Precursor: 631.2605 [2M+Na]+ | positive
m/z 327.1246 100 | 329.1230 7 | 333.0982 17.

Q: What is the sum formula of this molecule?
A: C15H20N4OS
Q: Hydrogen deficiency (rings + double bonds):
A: 8
Q: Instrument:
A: Bruker timsTOF Pro 2
Q: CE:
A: 20/40/60 eV combined
Q: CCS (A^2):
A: 244.3
